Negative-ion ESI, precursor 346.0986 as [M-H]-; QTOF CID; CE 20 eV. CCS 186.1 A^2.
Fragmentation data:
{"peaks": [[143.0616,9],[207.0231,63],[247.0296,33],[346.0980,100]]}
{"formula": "C15H17N5O3S", "smiles": "CC(C)(C)c1nc(NS(=O)(=O)c2cnn(-c3ccccc3)c2)no1", "name": "N-(5-tert-butyl-1,2,4-oxadiazol-3-yl)-1-phenyl-1H-pyrazole-4-sulfonamide"}
